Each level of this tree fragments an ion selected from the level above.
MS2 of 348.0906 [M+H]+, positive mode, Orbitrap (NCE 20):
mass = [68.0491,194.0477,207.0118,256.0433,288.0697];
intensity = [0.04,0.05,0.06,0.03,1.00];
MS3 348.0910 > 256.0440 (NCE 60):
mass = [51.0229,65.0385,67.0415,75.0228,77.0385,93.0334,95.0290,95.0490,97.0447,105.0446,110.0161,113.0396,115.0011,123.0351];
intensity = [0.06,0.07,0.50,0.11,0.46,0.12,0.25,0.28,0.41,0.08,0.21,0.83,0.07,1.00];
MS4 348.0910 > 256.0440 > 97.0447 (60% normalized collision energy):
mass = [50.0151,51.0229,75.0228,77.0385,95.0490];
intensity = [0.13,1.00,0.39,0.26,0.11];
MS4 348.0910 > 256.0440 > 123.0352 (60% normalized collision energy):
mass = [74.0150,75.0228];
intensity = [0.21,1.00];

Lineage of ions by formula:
C14H19FNO6S+ -(C3H8O3)-> C11H11FNO3S+ -(C5H5NO3S)-> C6H6F+
C14H19FNO6S+ -(C3H8O3)-> C11H11FNO3S+ -(C8H2FO)-> C3H9NO2S+
Determine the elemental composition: C14H18FNO6S. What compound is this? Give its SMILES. COC(=O)C1CC(OC)CN1S(=O)(=O)c1cc(F)ccc1OC.
